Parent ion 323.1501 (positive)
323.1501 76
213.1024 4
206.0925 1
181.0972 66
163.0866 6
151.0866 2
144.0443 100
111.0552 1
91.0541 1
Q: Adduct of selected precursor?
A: [M+H]+
Q: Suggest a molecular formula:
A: C18H18N4O2
Q: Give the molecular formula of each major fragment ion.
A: 213.1024 C13H13N2O+; 163.0866 C9H11N2O+; 144.0443 C9H6NO+
Q: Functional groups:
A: amide, benzene ring, indole
Q: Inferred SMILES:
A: Cc1ccc(=O)n(CC2CN(C(=O)c3ccc4cc[nH]c4c3)C2)n1
Q: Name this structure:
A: 2-{[1-(1H-indole-6-carbonyl)azetidin-3-yl]methyl}-6-methyl-2,3-dihydropyridazin-3-one
Q: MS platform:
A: Orbitrap ID-X
Q: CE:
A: 20% (normalized)
